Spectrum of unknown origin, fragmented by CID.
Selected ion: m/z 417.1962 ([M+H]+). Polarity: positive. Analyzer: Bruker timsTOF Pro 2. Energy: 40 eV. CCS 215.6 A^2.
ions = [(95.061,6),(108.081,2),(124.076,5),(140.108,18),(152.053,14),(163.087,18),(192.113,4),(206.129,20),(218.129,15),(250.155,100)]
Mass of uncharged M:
416.1882
How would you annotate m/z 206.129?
C11H16N3O+
Name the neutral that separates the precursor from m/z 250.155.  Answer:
C8H9NOS
MolecularFormula:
C21H28N4O3S
rdbe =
10
Functional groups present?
amide, methoxy, tertiary amine, thioether, benzene ring, piperidine
Identify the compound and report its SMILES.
COC1(c2nc(C3CC3)no2)CCN(C(C)C(=O)Nc2cccc(SC)c2)CC1
